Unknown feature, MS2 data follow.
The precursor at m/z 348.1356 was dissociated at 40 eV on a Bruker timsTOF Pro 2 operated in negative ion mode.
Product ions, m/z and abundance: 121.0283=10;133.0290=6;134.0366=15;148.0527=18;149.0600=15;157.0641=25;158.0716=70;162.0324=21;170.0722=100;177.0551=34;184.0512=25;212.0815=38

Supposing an [M-H]- ion, M works out to 348.1356 + 1.0073 = 349.1429 Da.
A 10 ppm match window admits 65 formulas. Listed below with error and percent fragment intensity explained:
C20H19N3O3 +0.7 ppm, 100%
C13H19N9OS -1.3 ppm, 100%
C17H20FN3O4 -2.6 ppm, 100%
C15H20ClN7O +3.1 ppm, 100%
Rather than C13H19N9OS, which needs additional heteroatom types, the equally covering C20H19N3O3 is selected (+0.7 ppm, RDBE 13).
Fragment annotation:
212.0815 C12H10N3O-, loss of C8H8O2
177.0551 C10H9O3-, loss of C10H9N3
170.0722 C10H8N3-, loss of C10H10O3
158.0716 C9H8N3-, loss of C11H10O3
157.0641 C11H9O-, loss of C9H9N3O2
Product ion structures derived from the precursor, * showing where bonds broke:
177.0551 *Oc1ccc2c(c1)OCC(C(*)=O)C2
158.0716 *Nc1ccc(-c2c[nH]cn2)cc1
Confirmed: COc1ccc2c(c1)OCC(C(=O)Nc1ccc(-c3c[nH]cn3)cc1)C2 (C20H19N3O3).
